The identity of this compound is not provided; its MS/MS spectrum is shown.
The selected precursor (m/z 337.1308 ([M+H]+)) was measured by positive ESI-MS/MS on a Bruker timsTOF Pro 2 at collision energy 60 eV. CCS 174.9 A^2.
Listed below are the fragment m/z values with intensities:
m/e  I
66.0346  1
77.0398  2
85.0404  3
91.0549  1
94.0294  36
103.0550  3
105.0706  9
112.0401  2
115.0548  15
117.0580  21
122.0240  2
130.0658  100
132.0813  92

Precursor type [M+H]+; M(neutral) = 337.1308 - 1.0073 = 336.1235 Da.
65 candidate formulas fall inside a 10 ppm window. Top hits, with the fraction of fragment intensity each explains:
C15H17FN4O4 +0.4 ppm, 100%
C16H21N2O4P -1.1 ppm, 100%
C9H21N8O2PS -3.1 ppm, 100%
C9H18FN8O3P +3.5 ppm, 100%
C18H16N4O3 +3.8 ppm, 99%
Tied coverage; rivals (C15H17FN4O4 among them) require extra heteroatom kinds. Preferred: C18H16N4O3, +3.8 ppm, RDBE 13.
Major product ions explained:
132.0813 C9H10N+, loss of C9H7N3O3
130.0658 C9H8N+, loss of C9H9N3O3
117.0580 C8H7N+, loss of C10H10N3O3
115.0548 C9H7+, loss of C9H10N4O3
105.0706 C8H9+, loss of C10H8N4O3
103.0550 C8H7+, loss of C10H10N4O3
94.0294 C5H4NO+, loss of C13H13N3O2
The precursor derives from 2-[3-(5-methyl-1,3,4-oxadiazol-2-yl)-1,2,3,4-tetrahydroisoquinoline-2-carbonyl]pyridin-3-ol (C18H16N4O3), SMILES Cc1nnc(C2Cc3ccccc3CN2C(=O)c2ncccc2O)o1.
Stereochemistry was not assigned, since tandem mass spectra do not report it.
